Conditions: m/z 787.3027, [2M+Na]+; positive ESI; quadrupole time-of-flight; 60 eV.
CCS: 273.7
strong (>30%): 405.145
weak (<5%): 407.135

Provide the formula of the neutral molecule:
C18H26N2O5S
